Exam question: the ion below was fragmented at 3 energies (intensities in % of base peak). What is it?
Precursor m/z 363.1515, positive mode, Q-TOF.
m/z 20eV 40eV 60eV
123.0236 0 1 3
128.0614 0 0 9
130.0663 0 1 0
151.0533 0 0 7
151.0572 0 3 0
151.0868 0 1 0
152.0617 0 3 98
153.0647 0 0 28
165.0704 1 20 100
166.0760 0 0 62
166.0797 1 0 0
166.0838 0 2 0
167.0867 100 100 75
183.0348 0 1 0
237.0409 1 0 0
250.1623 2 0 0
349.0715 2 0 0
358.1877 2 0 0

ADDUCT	[M+H]+
FRAGMENTS	166.0760 C13H10+; 165.0704 C13H9+
FORMULA	C22H19FN2O2
SMILES	c1cc(F)ccc1C(=O)NCC(=O)NC(c1ccccc1)c1ccccc1
